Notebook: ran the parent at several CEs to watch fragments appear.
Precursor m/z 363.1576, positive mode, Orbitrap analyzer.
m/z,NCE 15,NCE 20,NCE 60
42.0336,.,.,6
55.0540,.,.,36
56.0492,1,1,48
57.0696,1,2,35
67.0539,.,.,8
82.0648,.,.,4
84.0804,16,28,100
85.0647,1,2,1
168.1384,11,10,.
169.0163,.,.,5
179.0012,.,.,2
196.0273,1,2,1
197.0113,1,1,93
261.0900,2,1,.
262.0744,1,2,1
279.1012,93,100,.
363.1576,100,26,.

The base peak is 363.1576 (C18H24ClN4O2+) when the collision energy is low and 84.0804 (C5H10N+) when it is high.
Adduct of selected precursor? [M+H]+
Key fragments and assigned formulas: 279.1012 C13H16ClN4O+, 168.1384 C10H18NO+, 84.0804 C5H10N+, 57.0696 C4H9+, 56.0492 C3H6N+, 55.0540 C4H7+
Write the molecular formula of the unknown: C18H23ClN4O2
Proposed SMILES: CC(C)CC(=O)N1CCC(NC(=O)c2cc3cc(Cl)ccn3n2)CC1
